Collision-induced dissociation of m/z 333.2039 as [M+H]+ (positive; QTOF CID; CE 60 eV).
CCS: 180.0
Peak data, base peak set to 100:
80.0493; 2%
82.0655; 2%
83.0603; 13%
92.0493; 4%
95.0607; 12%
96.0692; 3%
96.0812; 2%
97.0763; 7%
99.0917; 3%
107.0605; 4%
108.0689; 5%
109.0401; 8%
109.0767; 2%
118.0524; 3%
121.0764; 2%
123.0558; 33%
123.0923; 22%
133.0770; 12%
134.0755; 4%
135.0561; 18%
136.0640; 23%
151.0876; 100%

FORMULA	C16H24N6O2
SMILES	Cc1noc(C2CN(C(=O)c3c(C)n[nH]c3C(C)C)CCN2C)n1
